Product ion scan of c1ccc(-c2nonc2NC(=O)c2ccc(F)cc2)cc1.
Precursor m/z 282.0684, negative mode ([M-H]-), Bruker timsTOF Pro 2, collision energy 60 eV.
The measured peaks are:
strong (30-100%): 95.0301, 120.0246, 163.0312
medium (5-30%): 107.0286, 111.0245
weak (0-5%): 98.0017
